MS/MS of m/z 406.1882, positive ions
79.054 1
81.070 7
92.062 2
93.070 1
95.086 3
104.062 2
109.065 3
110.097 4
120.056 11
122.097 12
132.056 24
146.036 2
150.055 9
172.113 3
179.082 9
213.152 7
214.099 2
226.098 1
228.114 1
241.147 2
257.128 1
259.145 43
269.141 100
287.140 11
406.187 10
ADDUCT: [M+H]+
NEUTRAL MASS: 405.1801
FORMULA: C22H23N5O3
SMILES: O=[N+]([O-])c1ccc(CCN2CC3CCCC3(c3nc(-c4cccnc4)no3)C2)cc1
INSTRUMENT: Bruker timsTOF Pro 2
COLLISION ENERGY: 40 eV
CCS: 190.1
